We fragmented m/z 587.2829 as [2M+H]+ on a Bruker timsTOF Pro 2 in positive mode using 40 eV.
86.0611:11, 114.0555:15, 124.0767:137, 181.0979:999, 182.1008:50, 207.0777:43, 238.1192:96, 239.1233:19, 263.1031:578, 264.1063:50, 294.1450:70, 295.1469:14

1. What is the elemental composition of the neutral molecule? C14H19N3O4
2. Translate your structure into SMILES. N(C)C(=O)c1ccc(OC)c(NC(=O)CNC(=O)CC)c1
